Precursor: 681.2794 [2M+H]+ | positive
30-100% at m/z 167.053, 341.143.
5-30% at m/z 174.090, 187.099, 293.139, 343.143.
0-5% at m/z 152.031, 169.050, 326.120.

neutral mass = 340.1358
formula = C18H20N4OS
smiles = COc1cc(CNc2cccc(-c3nncn3C)c2)ccc1SC
instrument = Bruker timsTOF Pro 2
collision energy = 60 eV
ccs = 247.6
